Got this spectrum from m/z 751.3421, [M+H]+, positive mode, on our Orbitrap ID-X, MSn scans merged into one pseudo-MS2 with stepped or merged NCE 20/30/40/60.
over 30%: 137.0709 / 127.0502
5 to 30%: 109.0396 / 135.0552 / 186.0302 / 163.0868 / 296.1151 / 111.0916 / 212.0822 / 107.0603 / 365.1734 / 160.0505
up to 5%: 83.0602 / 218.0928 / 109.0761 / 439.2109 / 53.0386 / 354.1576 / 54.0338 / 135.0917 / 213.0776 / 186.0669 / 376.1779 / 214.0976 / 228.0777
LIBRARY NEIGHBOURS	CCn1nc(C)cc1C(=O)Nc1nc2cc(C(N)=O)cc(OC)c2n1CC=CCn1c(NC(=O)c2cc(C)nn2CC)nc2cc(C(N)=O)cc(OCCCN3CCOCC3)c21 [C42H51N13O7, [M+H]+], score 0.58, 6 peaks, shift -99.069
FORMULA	C37H42N12O6
FRAGMENTS	296.1151 C15H14N5O2+; 212.0822 C12H10N3O+; 186.0302 C9H4N3O2+; 137.0709 C7H9N2O+; 135.0552 C7H7N2O+; 111.0916 C6H11N2+; 109.0396 C5H5N2O+; 107.0603 C6H7N2+
RDBE	23
NAME	STING agonist-3
SMILES	CCn1nc(C)cc1C(=O)Nc1nc2cc(C(N)=O)ccc2n1CC=CCn1c(NC(=O)c2cc(C)nn2CC)nc2cc(C(N)=O)cc(OCCCO)c21
